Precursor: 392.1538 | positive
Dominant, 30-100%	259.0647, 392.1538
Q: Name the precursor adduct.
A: [M+H]+
Q: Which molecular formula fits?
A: C21H21N5OS
Q: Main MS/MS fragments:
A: 259.0647 C12H11N4OS+
Q: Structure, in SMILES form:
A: c1ccc2c(c1)N(C(=O)CSc1nnc3n1CCN3c1ccccc1)CCC2
Q: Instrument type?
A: Orbitrap ID-X
Q: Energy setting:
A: 20% (normalized)
